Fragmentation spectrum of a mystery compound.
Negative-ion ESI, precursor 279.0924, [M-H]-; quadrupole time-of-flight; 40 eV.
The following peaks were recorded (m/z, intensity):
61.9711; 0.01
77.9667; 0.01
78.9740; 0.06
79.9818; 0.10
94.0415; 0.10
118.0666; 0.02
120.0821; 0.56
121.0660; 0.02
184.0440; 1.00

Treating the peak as [M-H]- leaves a neutral of 279.0924 + 1.0073 = 280.0997 Da.
Only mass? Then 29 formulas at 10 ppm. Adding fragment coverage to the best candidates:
C12H16N4O2S +1.0 ppm, 100%
C10H18FN2O4P +3.1 ppm, 100%
C9H17FN4O3S -3.1 ppm, 100%
C10H21N2O3PS -4.9 ppm, 100%
Equal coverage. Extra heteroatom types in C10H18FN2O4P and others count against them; C12H16N4O2S stands (+1.0 ppm, RDBE 7).
Observed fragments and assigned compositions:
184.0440 C8H10NO2S-, loss of C4H5N3
94.0415 C4H4N3-, loss of C8H11NO2S
79.9818 H2NO2S-, loss of C12H13N3
78.9740 HNO2S-, loss of C12H14N3
Matched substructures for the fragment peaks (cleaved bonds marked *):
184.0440 *NS(=O)(=O)c1ccc(C)c(C)c1
94.0415 *C(C)c1nc[nH]n1
79.9818 *NS(*)(=O)=O
78.9740 *NS(*)(=O)=O
The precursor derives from 3,4-dimethyl-N-[1-(1H-1,2,4-triazol-3-yl)ethyl]benzene-1-sulfonamide (C12H16N4O2S), SMILES n1[nH]cnc1C(C)NS(=O)(=O)c1ccc(C)c(C)c1.
Stereochemistry: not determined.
